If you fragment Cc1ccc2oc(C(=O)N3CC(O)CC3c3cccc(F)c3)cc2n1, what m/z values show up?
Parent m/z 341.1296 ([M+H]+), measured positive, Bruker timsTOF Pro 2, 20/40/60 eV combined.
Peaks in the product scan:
| m/z | rel. int. |
|---|---|
| 77.039 | 41 |
| 79.055 | 37 |
| 104.050 | 50 |
| 105.058 | 31 |
| 106.066 | 76 |
| 133.053 | 123 |
| 134.061 | 487 |
| 160.040 | 33 |
| 162.058 | 167 |
| 180.082 | 26 |
| 201.066 | 32 |
| 219.077 | 112 |
| 341.131 | 999 |
CCS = 178.7
